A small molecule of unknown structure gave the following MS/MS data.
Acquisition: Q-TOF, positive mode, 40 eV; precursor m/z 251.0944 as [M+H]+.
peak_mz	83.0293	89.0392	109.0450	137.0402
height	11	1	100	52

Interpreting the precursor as [M+H]+ gives M = 251.0944 - 1.0073, i.e. 250.0871 Da.
The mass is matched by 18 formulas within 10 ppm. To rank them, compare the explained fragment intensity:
C11H11FN4O2 +2.1 ppm, 100%
C6H14F4N4S -1.6 ppm, 93%
C8H12F2N4O3 -2.5 ppm, 68%
C11H14N4OS -6.8 ppm, 68%
Top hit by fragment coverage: C11H11FN4O2 [+2.1 ppm, RDBE 8]
Fragment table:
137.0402 C8H6FO+, loss of C3H6N4O
109.0450 C7H6F+, loss of C4H6N4O2; fluorobenzyl
Structure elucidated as Fc1cc(C)cc(C(=O)Nc2n[nH]c(OC)n2)c1; its formula is C11H11FN4O2.
